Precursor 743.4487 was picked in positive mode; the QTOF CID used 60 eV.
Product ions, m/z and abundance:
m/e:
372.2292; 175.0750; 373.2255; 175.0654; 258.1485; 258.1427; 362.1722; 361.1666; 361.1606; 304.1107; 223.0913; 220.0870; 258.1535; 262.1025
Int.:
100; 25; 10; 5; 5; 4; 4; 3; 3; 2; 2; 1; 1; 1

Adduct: [2M+H]+
Neutral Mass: 371.2209
Formula: C21H29N3O3
Name: 1-ethyl-3-{1-[3-(oxolan-3-yl)benzoyl]piperidin-4-yl}imidazolidin-2-one
Smiles: C1COCC1c1cccc(C(=O)N2CCC(N3CCN(CC)C3=O)CC2)c1
